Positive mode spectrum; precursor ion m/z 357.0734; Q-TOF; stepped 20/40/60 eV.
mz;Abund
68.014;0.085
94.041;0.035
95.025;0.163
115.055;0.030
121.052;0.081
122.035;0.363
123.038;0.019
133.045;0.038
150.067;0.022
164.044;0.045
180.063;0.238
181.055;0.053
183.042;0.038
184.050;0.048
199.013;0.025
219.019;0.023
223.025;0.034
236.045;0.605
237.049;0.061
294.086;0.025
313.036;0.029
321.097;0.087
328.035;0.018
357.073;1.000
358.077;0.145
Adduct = [M+H]+
Neutral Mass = 356.0652
Precursor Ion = C15H13ClF3N4O+
Fragments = 321.097 C15H12F3N4O+; 236.045 C10H10ClF3N+; 183.042 C10H6F3+; 122.035 C5H4N3O+
Neutral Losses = ClH (hydrogen chloride) to 321.097
Formula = C15H12ClF3N4O
Rdbe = 10
Groups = amide; aniline nitrogen; benzene ring; pyrimidine; trifluoromethyl; aryl chloride
Smiles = c1c(C(F)(F)F)ccc(Cl)c1C1(NC(=O)c2cncnc2N)CC1
Name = 4-amino-N-{1-[2-chloro-5-(trifluoromethyl)phenyl]cyclopropyl}pyrimidine-5-carboxamide
